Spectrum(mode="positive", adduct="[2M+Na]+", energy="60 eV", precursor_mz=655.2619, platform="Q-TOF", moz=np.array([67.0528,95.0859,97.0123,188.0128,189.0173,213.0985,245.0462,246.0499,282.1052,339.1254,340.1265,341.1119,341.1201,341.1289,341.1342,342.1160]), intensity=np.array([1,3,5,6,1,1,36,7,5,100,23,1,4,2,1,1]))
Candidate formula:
C16H20N4OS
Can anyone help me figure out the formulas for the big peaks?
339.1254 C16H20N4NaOS+
Which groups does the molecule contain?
amide; thiophene
Compound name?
N-(dicyclopropylmethyl)-N-methyl-1-[(thiophen-2-yl)methyl]-1H-1,2,3-triazole-4-carboxamide
SMILES:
CN(C(=O)c1cn(Cc2cccs2)nn1)C(C1CC1)C1CC1
